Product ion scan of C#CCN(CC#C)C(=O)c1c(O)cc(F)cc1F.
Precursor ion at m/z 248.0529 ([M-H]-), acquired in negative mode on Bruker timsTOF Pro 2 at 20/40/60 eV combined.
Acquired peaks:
(80.007 6) = C5HF- | (89.003 31) = C6HO- | (90.035 9) = C6H4N- | (92.051 37) = C6H6N- | (100.013 30) = C5H2F2- | (128.008 100) = C6H2F2O- | (129.016 96) = C6H3F2O- | (152.051 10) | (156.003 8) = C7H2F2O2- | (167.019 15) = C8H3F2NO- | (180.046 19) = C12H6NO- | (200.052 12) = C12H7FNO- | (208.041 10) = C13H6NO2- | (220.058 8) = C12H8F2NO- | (228.046 36) = C13H7FNO2- | (248.053 38) = C13H8F2NO2-
CCS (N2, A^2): 151.8
